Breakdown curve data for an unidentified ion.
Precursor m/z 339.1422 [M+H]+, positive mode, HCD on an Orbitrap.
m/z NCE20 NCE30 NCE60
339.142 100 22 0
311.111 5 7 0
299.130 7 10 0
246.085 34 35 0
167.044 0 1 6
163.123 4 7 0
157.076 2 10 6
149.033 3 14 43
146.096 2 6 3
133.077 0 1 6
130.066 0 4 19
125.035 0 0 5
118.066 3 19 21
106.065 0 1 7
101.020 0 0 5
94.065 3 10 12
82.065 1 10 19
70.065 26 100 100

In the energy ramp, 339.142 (C16H18F3N4O+) starts as the base peak and 70.065 (C4H8N+) ends as it.
1. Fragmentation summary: 246.085 C10H11F3N3O+, 149.033 C5H4F3N2+, 130.066 C9H8N+, 118.066 C8H8N+, 94.065 C6H8N+, 82.065 C5H8N+, 70.065 C4H8N+
2. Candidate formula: C16H17F3N4O
3. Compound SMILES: O=C(Cn1ccc(C(F)(F)F)n1)N1CCC(Nc2ccccc2)C1
